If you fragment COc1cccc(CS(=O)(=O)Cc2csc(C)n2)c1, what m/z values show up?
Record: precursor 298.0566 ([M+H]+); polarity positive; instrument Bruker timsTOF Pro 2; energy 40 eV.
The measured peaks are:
strong (>30%): 121.0654 [C8H9O+]
medium (5-30%): 77.0392 [C6H5+] 91.0549 [C7H7+] 112.0222 [C5H6NS+] 113.0297 [C5H7NS+] 159.0807
weak (<5%): 144.0579 202.0695
Collision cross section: 159.0
